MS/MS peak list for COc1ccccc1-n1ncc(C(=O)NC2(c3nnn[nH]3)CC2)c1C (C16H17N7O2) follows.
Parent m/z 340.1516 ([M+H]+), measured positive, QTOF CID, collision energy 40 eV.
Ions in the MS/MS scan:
	134.060: 2
	144.069: 5
	147.054: 2
	148.077: 4
	172.063: 14
	174.079: 2
	183.057: 5
	187.088: 2
	188.094: 2
	189.104: 6
	200.059: 48
	215.082: 100
Collision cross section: 262.2
